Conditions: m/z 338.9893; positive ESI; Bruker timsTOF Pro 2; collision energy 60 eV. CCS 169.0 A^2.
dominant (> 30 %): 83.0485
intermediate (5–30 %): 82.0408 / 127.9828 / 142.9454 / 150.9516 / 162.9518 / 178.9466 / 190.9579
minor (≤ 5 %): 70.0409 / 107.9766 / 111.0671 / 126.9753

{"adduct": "[M+H]+", "precursor_ion": "C10H10Cl2FN4O2S+", "formula": "C10H9Cl2FN4O2S", "groups": "sulfonamide; benzene ring; aryl fluoride; aryl chloride", "name": "2,6-dichloro-4-fluoro-N-methyl-N-[(4H-1,2,4-triazol-3-yl)methyl]benzene-1-sulfonamide", "smiles": "CN(Cc1nnc[nH]1)S(=O)(=O)c1c(Cl)cc(F)cc1Cl"}
